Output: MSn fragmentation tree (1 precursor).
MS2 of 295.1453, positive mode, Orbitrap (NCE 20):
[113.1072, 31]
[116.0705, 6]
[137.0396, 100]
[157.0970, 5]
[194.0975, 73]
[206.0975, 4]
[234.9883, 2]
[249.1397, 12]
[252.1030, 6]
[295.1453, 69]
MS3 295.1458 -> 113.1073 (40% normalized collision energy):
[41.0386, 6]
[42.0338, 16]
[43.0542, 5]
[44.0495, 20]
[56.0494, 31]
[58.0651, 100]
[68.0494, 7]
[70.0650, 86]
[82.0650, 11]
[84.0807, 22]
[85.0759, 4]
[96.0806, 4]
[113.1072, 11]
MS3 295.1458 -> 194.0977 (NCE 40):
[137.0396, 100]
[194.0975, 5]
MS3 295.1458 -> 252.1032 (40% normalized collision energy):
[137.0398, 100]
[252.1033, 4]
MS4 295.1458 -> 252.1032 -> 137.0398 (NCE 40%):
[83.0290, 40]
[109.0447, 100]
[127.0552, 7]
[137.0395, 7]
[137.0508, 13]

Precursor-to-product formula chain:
C15H20FN2O3+ -(C9H7FO3)-> C6H13N2+
C15H20FN2O3+ -(C4H7NO2)-> C11H13FNO+
C15H20FN2O3+ -(C2H5N)-> C13H15FNO3+ -(C5H9NO2)-> C8H6FO+
- Adduct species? [M+H]+
- Formula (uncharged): C15H19FN2O3
- Translate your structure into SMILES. c1c(C(=O)N2CCCN(CC(=O)O)CC2)ccc(F)c1C
